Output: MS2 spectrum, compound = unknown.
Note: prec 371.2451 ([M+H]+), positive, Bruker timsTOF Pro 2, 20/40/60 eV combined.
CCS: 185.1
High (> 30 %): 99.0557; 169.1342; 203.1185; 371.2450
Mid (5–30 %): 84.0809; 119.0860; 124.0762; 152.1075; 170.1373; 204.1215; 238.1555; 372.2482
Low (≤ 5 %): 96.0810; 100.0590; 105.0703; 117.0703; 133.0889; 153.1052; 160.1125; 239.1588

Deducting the [M+H]+ adduct from the precursor gives 371.2451 - 1.0073 = 370.2378 Da.
36 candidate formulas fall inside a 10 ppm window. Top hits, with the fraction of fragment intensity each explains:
C11H31FN10OS -2.4 ppm, 67%
C21H30N4O2 +2.6 ppm, 87%
C11H28F2N10O2 +3.6 ppm, 76%
C14H27FN10O +6.7 ppm, 79%
The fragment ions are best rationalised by C21H30N4O2 (delta +2.6 ppm, RDBE 9).
Major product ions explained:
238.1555 C12H20N3O2+, loss of C9H11N
203.1185 C12H15N2O+, loss of C9H16N2O
169.1342 C9H17N2O+, loss of C12H14N2O
152.1075 C9H14NO+, loss of C12H17N3O
99.0557 C4H7N2O+, loss of C17H24N2O
Substructures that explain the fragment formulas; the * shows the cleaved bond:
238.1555 *CCNC(=O)N1CCC(N2CCCC2=O)CC1
203.1185 *C(=O)NCCN1CCc2ccccc2C1
169.1342 *N1CCC(N2CCCC2=O)CC1
152.1075 *CCC(CC*)N1CCCC1=O
Final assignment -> 4-(2-oxopyrrolidin-1-yl)-N-[2-(1,2,3,4-tetrahydroisoquinolin-2-yl)ethyl]piperidine-1-carboxamide, C21H30N4O2, O=C(NCCN1CCc2ccccc2C1)N1CCC(N2CCCC2=O)CC1
